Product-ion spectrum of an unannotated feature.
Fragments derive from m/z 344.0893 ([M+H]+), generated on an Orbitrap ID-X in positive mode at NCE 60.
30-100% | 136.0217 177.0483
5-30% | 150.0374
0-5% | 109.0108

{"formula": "C17H17N3OS2", "smiles": "CSc1ccccc1NC(=O)CN(C)c1nc2ccccc2s1"}
